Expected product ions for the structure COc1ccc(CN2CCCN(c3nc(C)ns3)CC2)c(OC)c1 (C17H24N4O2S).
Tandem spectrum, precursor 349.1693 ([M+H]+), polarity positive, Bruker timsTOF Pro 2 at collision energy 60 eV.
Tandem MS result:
large (over 30%): 91.054 [C7H7+]; 121.065 [C8H9O+]
medium (5 to 30%): 77.039 [C6H5+]; 78.046 [C6H6+]; 106.041; 151.076 [C9H11O2+]
CCS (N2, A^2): 175.9
